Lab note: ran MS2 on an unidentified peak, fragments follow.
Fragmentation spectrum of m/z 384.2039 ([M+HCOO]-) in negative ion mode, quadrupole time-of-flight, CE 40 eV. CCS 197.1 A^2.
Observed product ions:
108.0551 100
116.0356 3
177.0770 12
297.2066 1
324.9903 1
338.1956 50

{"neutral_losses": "CH2O2 (formic acid from the adduct) to 338.1956", "formula": "C19H25N5O", "rdbe": "10", "groups": "urea; benzene ring", "smiles": "Cc1ccccc1C1(CNC(=O)NC(C)c2nnc3n2CCC3)CC1"}
